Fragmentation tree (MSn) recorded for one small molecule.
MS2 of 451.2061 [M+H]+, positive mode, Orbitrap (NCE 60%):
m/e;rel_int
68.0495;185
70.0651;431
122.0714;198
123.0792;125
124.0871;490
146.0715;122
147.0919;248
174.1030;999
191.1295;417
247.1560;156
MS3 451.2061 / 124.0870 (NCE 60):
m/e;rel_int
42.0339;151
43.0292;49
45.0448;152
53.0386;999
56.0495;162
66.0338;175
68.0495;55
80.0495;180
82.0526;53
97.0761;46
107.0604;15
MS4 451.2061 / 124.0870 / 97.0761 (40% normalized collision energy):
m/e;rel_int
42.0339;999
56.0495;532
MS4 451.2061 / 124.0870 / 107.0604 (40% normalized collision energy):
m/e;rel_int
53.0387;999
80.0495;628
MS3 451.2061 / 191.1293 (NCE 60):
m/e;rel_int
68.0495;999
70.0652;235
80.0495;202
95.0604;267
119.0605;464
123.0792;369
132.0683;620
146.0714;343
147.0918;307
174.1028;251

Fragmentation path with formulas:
C21H26F3N6O2+, minus C11H11F3N2O2 gives C10H15N4+
1. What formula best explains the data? C21H25F3N6O2
2. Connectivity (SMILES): CCC(=O)N1CCC(Nc2ncnc3c2CN(c2cnc(OC)c(C(F)(F)F)c2)CC3)C1
3. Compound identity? Leniolisib
